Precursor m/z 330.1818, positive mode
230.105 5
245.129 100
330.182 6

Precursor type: [M+H]+
Provide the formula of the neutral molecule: C18H23N3O3
Label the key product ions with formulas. 245.129 C14H17N2O2+; 230.105 C13H14N2O2+
What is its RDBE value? 9
Anyone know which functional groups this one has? methoxy, urea, benzene ring, pyridine
SMILES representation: COc1cc(OC)c2nc(C)c3c(c2c1)CN(C(=O)NC(C)C)C3
Molecule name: N-isopropyl-6,8-dimethoxy-4-methyl-1,3-dihydro-2H-pyrrolo[3,4-c]quinoline-2-carboxamide
Instrument: Orbitrap ID-X
Which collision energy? 30% (normalized)
